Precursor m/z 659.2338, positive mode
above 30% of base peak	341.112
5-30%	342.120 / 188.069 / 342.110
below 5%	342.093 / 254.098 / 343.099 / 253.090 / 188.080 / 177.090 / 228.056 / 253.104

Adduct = [2M+Na]+
Formula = C16H18N2O5
Fragments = 188.069 C9H11NNaO2+
Smiles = O=C(O)C1CN(C(=O)c2cccc(N3CCCC3=O)c2)CCO1
Name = 4-[3-(2-oxopyrrolidin-1-yl)benzoyl]morpholine-2-carboxylic acid
Instrument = Bruker timsTOF Pro 2
Collision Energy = 60 eV
Ccs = 239.6
